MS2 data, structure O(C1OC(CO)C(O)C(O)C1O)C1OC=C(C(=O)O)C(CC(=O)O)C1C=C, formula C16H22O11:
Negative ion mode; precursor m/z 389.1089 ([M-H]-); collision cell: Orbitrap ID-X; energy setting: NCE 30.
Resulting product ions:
s, 30-100%: 59.014 [C2H3O2-] / 69.034 [C4H5O-] / 89.024 [C3H5O3-] / 121.066 [C8H9O-] | m, 5-30%: 71.014 [C3H3O2-] / 95.050 [C6H7O-] / 101.024 [C4H5O3-] / 113.024 [C5H5O3-] / 119.035 [C4H7O4-] / 121.029 [C7H5O2-] / 139.003 [C6H3O4-] / 139.076 [C8H11O2-] / 165.055 [C9H9O3-] / 183.066 [C9H11O4-] / 209.045 [C10H9O5-] | w, 0-5%: 123.045 [C7H7O2-] / 139.040 [C7H7O3-] / 345.117 [C15H21O9-] / 389.107 [C16H21O11-]
